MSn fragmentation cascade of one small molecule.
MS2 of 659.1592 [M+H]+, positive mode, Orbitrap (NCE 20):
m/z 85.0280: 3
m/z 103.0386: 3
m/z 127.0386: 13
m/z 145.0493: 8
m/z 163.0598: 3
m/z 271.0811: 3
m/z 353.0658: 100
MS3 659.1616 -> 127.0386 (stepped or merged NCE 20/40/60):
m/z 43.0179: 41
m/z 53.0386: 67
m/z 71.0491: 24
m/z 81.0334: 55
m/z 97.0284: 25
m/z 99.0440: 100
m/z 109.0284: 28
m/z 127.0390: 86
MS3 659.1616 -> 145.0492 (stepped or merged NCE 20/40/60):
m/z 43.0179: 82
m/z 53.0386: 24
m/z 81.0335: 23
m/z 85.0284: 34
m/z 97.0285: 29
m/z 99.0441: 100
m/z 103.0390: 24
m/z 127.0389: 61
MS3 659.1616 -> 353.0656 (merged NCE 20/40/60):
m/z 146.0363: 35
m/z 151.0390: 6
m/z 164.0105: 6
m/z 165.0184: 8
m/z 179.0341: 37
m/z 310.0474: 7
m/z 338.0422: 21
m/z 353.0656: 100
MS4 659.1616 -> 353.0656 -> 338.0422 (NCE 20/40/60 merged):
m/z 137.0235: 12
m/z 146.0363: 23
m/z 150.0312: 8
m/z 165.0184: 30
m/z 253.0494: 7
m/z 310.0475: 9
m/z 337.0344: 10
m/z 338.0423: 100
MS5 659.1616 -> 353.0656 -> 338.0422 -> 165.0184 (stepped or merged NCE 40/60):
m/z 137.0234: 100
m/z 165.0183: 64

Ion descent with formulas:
C31H31O16+ -(C25H24O13)-> C6H7O3+
C31H31O16+ -(C25H22O12)-> C6H9O4+
C31H31O16+ -(C12H18O9)-> C19H13O7+ -(CH3)-> C18H10O7+ -(C10H5O3)-> C8H5O4+
{"formula": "C31H30O16", "class": "Coumarins and derivatives / Coumarin glycosides", "np_class": "Shikimates and Phenylpropanoids; Coumarins; Simple coumarins", "smiles": "COc1cc2cc(Oc3ccc4ccc(=O)oc4c3)c(=O)oc2cc1OC1OC(COC(=O)CC(C)(O)CC(=O)O)C(O)C(O)C1O", "name": "HY-N8128"}
